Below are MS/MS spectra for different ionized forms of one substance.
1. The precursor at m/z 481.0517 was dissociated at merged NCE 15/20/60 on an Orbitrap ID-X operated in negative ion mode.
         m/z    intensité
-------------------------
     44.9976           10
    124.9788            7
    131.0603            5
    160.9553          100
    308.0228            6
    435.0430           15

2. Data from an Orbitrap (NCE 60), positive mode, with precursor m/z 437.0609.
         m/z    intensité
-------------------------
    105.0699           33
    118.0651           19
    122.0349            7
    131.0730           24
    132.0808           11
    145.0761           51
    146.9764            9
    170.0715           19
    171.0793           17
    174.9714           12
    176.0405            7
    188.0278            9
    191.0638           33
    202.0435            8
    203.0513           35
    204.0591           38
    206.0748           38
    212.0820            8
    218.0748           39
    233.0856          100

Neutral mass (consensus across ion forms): 436.0535 from 481.0517 as [M+HCOO]-; 436.0536 from 437.0609 as [M+H]+
Q: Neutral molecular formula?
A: C19H18Cl2N4O2S
Q: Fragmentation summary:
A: from the [M+H]+ precursor, 233.0856 C11H13N4S+, 218.0748 C11H12N3S+, 206.0748 C10H12N3S+, 204.0591 C10H10N3S+, 170.0715 C10H8N3+
Q: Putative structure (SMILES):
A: CSc1nnc(CNC(=O)COc2ccc(Cl)cc2Cl)n1-c1cccc(C)c1
